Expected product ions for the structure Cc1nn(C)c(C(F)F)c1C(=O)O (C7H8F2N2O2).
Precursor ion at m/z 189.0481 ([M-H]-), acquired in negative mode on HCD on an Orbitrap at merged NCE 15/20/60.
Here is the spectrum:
145.058 100
64.019 41
189.048 33
125.052 18
50.003 15
141.047 5
105.045 5
69.002 4
139.051 3
84.025 3
131.042 2
169.042 2
